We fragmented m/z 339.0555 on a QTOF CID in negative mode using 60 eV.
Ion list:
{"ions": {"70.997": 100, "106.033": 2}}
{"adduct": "[M-H]-", "formula": "C16H12N4O3S", "smiles": "Cc1nc(-c2ncccn2)sc1C(=O)Nc1ccc2c(c1)OCO2", "name": "N-(1,3-dioxaindan-5-yl)-4-methyl-2-(pyrimidin-2-yl)-1,3-thiazole-5-carboxamide"}
